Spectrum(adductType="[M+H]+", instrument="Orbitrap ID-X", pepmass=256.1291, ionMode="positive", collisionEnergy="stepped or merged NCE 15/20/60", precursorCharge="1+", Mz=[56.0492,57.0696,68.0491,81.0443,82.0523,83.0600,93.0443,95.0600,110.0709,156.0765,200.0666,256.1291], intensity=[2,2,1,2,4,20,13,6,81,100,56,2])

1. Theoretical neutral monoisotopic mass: 255.1219
2. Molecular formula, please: C11H17N3O4
3. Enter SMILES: CC(C)(C)OC(=O)NC(Cc1cnc[nH]1)C(=O)O
4. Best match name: Boc-His-OH
